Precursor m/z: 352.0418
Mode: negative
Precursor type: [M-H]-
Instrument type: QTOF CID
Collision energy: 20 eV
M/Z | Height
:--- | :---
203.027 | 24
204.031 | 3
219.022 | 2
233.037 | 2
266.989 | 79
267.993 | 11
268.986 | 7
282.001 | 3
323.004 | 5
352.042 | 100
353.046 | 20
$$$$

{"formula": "C16H16ClNO4S", "smiles": "O=S(=O)(NC1(CO)CC1)c1ccc(Oc2ccccc2)c(Cl)c1", "name": "3-chloro-N-[1-(hydroxymethyl)cyclopropyl]-4-phenoxybenzene-1-sulfonamide"}
